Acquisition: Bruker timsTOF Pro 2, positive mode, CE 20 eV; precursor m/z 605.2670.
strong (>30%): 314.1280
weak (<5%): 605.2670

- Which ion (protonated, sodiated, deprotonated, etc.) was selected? [2M+Na]+
- Give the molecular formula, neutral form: C15H18FN3O2
